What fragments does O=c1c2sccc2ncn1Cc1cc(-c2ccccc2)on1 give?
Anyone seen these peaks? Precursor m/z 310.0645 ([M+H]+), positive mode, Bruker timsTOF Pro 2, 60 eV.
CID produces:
mz,intensity,formula
77.0386,100,C6H5+
103.0543,54,
105.0336,22,
110.0061,5,
126.0008,6,
130.0656,7,C9H8N+
135.0018,11,C6H3N2S+
135.9852,8,C6H2NOS+
CCS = 174.1
